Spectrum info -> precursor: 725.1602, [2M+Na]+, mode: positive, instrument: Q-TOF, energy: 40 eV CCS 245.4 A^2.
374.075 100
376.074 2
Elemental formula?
C16H15F2N3O2S
